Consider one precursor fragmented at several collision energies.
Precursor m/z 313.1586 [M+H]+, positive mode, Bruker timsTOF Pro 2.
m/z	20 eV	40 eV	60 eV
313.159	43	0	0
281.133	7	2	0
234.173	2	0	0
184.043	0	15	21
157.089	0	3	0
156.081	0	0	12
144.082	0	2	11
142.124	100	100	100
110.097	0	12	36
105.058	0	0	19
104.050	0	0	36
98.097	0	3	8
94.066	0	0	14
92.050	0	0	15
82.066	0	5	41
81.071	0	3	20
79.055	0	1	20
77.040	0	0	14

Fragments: 184.043 C8H10NO2S+; 156.081 C11H10N+; 144.082 C10H10N+; 142.124 C8H16NO+; 110.097 C7H12N+; 105.058 C7H7N+; 104.050 C7H6N+; 94.066 C6H8N+
Formula: C15H24N2O3S
Smiles: N1CCC(CNc2ccccc2S(C)(=O)=O)(COC)CC1
